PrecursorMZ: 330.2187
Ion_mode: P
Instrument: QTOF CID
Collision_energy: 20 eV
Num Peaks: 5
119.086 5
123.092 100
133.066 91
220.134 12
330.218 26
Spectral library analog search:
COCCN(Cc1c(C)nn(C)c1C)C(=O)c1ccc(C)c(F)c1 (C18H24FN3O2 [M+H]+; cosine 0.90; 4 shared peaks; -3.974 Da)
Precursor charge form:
[M+H]+
Formula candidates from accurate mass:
C18H32ClNO2 (-2.2 ppm), C19H27N3O2 (+3.3 ppm), C16H28F5N (-8.4 ppm); 19 CHNOPSFCl formulas within 10 ppm
Neutral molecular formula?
C19H27N3O2
The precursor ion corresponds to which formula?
C19H28N3O2+
Which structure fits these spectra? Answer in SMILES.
COCCN(Cc1c(C)nn(C)c1C)C(=O)c1ccc(C)c(C)c1
